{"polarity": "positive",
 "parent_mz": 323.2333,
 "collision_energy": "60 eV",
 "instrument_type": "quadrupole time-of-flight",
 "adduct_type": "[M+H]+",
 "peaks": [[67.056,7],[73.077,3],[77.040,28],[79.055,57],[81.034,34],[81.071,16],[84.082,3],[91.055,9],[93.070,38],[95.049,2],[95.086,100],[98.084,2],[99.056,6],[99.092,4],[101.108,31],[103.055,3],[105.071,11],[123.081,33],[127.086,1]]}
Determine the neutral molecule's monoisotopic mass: 322.2256. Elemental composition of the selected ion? C18H31N2O3+. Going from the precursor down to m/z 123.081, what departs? C10H20N2O2. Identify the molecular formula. C18H30N2O3. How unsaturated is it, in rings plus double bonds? 5. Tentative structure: CC(C)COC(=O)N1CCCN(C(=O)C2C3CCCCC32)CC1.
